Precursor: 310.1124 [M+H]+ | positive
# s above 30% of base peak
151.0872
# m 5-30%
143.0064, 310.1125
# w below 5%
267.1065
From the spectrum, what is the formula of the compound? C15H17ClFN3O. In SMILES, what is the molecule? CC(C)c1cc(C(=O)NCc2c(F)cccc2Cl)nn1C. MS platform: Bruker timsTOF Pro 2. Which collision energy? 20 eV. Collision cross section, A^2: 172.5.
